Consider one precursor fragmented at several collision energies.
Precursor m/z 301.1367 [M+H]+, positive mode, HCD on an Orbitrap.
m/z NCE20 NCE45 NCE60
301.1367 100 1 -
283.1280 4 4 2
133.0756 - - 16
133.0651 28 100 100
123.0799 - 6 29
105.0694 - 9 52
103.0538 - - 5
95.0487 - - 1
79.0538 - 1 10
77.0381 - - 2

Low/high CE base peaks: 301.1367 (C17H21N2OS+) / 133.0651 (C9H9O+).
FRAGMENTS: 133.0651 C9H9O+; 105.0694 C8H9+
FORMULA: C17H20N2OS
SMILES: Cc1cc(C)cc(C(=O)Nc2nc3c(s2)CC(C)CC3)c1
